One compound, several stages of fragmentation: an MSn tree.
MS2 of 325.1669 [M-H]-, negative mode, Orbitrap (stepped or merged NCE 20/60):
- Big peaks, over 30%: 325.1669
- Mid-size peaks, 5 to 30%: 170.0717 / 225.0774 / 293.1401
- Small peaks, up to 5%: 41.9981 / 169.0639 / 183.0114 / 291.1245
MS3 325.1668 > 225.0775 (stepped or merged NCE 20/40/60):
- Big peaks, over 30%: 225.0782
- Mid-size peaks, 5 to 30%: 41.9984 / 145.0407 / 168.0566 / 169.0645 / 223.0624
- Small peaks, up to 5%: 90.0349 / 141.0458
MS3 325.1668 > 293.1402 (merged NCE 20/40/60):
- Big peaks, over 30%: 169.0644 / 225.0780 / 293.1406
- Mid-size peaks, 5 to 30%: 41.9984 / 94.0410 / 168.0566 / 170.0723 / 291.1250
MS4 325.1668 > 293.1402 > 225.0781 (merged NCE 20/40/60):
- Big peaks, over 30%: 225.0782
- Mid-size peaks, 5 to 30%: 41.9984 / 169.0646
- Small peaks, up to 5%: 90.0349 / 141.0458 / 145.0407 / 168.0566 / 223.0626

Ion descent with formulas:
C18H21N4O2- -(C6H12O)-> C12H9N4O-
C18H21N4O2- -(CH4O)-> C17H17N4O- -(C5H8)-> C12H9N4O-
formula	C18H22N4O2
smiles	C(=O)(c1cccc(Nc2cnccn2)c1)N1CCC(C)(OC)CC1
